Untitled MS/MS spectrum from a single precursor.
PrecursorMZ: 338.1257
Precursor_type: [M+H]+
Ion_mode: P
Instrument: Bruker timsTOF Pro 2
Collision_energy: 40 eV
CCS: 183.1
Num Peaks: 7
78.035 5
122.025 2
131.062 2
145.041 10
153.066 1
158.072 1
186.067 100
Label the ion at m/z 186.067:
C10H8N3O+
Neutral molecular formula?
C17H15N5O3
Ring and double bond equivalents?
13
Connectivity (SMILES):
COC(=O)c1cnccc1NC(=O)c1cnn(-c2ccccn2)c1C
